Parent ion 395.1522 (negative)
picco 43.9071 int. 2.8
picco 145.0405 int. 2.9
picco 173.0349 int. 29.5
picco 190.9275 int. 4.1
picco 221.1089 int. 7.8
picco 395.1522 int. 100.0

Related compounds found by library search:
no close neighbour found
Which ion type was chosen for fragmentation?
[M-H]-
Formula:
C21H21FN4O3
Write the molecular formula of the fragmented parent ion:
C21H20FN4O3-
Elucidated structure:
O=C(Nc1cccc(F)c1)C1CCN(C(=O)Cn2c(=O)[nH]c3ccccc32)CC1
MS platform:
Orbitrap ID-X
Energy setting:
20% (normalized)
